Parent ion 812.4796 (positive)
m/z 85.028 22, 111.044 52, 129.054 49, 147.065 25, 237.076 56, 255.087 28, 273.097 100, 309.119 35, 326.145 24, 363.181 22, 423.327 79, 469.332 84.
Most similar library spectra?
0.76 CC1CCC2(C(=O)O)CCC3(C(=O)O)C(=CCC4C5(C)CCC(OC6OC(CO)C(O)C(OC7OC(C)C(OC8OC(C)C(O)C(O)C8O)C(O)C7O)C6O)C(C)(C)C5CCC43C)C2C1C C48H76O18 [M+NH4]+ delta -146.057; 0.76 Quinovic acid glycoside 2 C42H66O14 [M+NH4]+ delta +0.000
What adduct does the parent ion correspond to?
[M+NH4]+
Elemental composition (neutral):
C42H66O14
Which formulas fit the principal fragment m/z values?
469.332 C30H45O4+; 423.327 C29H43O2+; 273.097 C12H17O7+; 237.076 C12H13O5+; 111.044 C6H7O2+
Natural-product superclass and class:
Terpenoids; Triterpenoids
What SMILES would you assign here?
CC1CCC2(C(=O)O)CCC3(C(=O)O)C(=CCC4C5(C)CCC(OC6OC(C)C(OC7OC(CO)C(O)C(O)C7O)C(O)C6O)C(C)(C)C5CCC43C)C2C1C
Instrument:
Orbitrap ID-X
CE:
NCE 15
